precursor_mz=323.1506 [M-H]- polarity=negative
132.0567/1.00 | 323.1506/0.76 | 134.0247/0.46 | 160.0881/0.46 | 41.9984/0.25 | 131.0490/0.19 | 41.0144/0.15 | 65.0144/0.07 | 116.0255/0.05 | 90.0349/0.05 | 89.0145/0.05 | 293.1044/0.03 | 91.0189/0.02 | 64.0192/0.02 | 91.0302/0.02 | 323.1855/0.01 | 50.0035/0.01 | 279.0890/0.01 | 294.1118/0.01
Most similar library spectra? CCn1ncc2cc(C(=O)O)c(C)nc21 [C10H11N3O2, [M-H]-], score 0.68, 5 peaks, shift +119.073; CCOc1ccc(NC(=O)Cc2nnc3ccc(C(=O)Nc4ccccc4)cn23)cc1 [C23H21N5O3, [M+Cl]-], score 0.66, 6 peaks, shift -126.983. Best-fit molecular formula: C18H20N4O2. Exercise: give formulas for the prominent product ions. 160.0881 C9H10N3-; 134.0247 C7H4NO2-; 132.0567 C7H6N3-; 131.0490 C7H5N3-; 41.9984 CNO-. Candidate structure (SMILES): CCOc1cccc(NC(=O)c2cc3cnn(CC)c3nc2C)c1. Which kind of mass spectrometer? Orbitrap ID-X, MSn scans merged into one pseudo-MS2. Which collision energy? stepped or merged NCE 20/40/45/60.
